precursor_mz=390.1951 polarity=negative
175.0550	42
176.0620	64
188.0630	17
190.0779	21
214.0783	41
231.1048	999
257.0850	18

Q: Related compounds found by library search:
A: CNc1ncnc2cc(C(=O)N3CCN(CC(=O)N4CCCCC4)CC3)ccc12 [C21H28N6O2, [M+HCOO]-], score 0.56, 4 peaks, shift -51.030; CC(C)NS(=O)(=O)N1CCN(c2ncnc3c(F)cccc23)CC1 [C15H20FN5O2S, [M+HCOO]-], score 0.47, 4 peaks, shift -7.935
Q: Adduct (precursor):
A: [M+HCOO]-
Q: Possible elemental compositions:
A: C20H28ClN3 (-0.8 ppm), C18H24FN5O (+1.2 ppm), C12H26F3N5O3 (-5.4 ppm), C12H29ClFN5O3 (+7.5 ppm), C10H25F2N7O4 (+9.5 ppm); 26 CHNOPSFCl formulas within 10 ppm
Q: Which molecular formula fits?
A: C18H24FN5O
Q: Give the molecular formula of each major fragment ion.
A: 231.1048 C12H12FN4-; 214.0783 C12H9FN3-; 176.0620 C9H7FN3-
Q: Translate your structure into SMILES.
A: c1(-c2nnc3n2CC(NC(=O)NC(C)(C)CC)CC3)ccc(F)cc1
Q: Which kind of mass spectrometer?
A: Bruker timsTOF Pro 2
Q: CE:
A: 40 eV
Q: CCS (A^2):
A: 196.8
